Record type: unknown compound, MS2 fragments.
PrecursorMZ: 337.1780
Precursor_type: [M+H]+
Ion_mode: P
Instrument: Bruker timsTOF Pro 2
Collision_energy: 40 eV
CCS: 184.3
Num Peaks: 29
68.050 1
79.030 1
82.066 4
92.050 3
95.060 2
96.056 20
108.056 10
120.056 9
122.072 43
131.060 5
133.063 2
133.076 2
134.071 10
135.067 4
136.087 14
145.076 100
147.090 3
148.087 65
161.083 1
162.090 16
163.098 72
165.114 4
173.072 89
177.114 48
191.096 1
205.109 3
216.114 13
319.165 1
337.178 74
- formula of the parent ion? C18H21N6O+
- Exercise: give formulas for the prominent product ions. 177.114 C9H13N4+; 173.072 C10H9N2O+; 163.098 C8H11N4+; 148.087 C8H10N3+; 145.076 C9H9N2+; 136.087 C7H10N3+; 122.072 C6H8N3+; 96.056 C4H6N3+
- m/z 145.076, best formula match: C9H9N2+
- Elemental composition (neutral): C18H20N6O
- Tentative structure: C1CN(c2ncccn2)CCN1C(=O)Cn1c(C)nc2ccccc21
